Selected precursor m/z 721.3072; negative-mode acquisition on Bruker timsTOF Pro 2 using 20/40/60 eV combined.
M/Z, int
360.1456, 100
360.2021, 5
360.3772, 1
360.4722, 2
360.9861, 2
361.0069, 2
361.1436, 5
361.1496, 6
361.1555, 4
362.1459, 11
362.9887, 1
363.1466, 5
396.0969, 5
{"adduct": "[2M-H]-", "formula": "C19H24ClN3O2"}
